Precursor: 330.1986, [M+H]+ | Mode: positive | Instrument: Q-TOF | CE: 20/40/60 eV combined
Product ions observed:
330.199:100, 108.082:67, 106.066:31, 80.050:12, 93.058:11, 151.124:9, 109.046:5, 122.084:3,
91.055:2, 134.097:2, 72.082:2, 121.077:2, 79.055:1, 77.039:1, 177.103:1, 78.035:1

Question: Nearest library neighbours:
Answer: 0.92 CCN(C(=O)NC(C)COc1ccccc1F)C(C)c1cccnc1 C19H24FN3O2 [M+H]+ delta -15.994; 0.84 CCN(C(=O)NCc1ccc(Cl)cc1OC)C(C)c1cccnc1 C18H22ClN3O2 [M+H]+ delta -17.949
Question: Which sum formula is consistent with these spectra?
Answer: C19H24FN3O
Question: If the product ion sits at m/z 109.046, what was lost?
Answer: C12H19N3O
Question: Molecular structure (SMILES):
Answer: CCN(C(=O)NC(C)Cc1ccccc1F)C(C)c1cccnc1
